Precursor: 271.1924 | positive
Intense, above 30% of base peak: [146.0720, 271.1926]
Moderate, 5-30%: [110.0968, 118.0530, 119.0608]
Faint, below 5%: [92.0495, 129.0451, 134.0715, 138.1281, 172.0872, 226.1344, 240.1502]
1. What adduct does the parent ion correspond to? [M+H]+
2. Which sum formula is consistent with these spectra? C16H22N4
3. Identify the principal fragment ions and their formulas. 146.0720 C8H8N3+; 119.0608 C7H7N2+; 118.0530 C7H6N2+
4. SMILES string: CN1CCCC2CN(c3nc4ccccc4[nH]3)CCC21
5. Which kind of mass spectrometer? Bruker timsTOF Pro 2
6. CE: stepped 20/40/60 eV
7. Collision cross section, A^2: 164.0
